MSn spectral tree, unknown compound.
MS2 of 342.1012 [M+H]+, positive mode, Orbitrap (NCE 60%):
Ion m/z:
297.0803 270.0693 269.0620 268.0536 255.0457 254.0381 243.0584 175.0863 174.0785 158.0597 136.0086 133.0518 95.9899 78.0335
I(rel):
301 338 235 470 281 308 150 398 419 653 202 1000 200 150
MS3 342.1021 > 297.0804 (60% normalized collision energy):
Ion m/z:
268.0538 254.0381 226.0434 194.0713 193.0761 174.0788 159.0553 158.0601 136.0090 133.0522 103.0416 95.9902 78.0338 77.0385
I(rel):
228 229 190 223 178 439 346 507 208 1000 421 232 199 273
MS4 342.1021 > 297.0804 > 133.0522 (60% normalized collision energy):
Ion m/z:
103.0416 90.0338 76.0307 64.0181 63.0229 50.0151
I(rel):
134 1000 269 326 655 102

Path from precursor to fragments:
C16H16N5O2S+ -(CH3NO)-> C15H13N4OS+
1. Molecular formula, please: C16H15N5O2S
2. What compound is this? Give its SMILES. c1cc(OC)ccc1-c1ccnn1-c1ccc(SCC(N)=O)nn1
